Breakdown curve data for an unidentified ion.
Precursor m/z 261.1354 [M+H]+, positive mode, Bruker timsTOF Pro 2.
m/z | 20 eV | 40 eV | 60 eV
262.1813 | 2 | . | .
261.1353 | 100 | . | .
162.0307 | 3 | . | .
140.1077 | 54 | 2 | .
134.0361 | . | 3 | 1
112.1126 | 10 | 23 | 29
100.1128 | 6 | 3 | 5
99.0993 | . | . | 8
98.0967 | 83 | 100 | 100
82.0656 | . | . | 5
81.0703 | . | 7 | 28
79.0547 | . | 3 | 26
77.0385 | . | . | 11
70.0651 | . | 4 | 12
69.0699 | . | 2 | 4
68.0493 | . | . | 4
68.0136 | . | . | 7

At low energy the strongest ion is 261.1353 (C13H17N4O2+), but at high energy 98.0967 (C6H12N+) outgrows it.
Question: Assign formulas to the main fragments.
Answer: 140.1077 C8H14NO+; 112.1126 C7H14N+; 98.0967 C6H12N+; 81.0703 C6H9+; 79.0547 C6H7+; 70.0651 C4H8N+
Question: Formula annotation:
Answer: C13H16N4O2
Question: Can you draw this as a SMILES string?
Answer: N#Cc1cncn(CC(=O)N2CCCCCC2)c1=O
